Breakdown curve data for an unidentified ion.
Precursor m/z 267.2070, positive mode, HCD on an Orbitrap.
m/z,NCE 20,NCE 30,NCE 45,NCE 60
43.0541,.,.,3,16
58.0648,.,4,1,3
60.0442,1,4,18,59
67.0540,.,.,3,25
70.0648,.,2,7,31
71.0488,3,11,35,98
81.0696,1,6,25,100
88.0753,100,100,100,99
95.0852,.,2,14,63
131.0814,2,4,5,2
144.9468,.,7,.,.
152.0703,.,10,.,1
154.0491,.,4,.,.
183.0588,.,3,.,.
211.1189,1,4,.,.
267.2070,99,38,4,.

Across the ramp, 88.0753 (C4H10NO+) is the base peak at the low end and 81.0696 (C6H9+) at the high end.
ADDUCT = [M+H]+
FRAGMENTS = 95.0852 C7H11+, 88.0753 C4H10NO+, 81.0696 C6H9+, 71.0488 C4H7O+, 70.0648 C4H8N+, 67.0540 C5H7+, 60.0442 C2H6NO+, 43.0541 C3H7+
FORMULA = C15H26N2O2
SMILES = O=C(NC1CCOC1)NC1CCC2CCCCC2C1
